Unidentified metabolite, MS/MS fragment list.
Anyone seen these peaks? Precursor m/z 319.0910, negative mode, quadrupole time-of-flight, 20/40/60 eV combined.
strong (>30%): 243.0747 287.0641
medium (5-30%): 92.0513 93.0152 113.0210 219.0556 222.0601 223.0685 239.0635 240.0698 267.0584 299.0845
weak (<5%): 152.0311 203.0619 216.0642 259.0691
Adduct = [M-H]-
Formula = C16H14F2N2O3
Smiles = c1(C)cncc(C(=O)NC(C(=O)OC)c2ccc(F)cc2F)c1
